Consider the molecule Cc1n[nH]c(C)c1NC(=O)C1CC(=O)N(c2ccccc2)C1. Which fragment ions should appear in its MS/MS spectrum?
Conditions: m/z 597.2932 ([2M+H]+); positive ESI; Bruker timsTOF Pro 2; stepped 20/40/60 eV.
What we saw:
{(106.0652 24) (112.0870 3) (166.0984 20) (194.0934 44) (195.0895 2) (299.1511 100)}
